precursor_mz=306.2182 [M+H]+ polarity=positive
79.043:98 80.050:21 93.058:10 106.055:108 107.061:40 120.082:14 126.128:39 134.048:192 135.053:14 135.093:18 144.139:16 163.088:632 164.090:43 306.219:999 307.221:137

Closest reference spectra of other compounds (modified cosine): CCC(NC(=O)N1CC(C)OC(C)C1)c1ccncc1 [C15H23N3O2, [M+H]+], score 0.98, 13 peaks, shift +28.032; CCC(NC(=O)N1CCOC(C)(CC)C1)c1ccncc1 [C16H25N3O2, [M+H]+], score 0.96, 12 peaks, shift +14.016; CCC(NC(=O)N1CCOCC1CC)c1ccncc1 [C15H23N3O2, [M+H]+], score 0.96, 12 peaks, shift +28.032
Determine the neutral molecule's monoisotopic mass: 305.2103
Elemental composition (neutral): C17H27N3O2
Putative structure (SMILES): CCC(NC(=O)N1CC(C)(C)OC(C)(C)C1)c1ccncc1
MS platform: Bruker timsTOF Pro 2
CE: stepped 20/40/60 eV
Collision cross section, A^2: 183.4
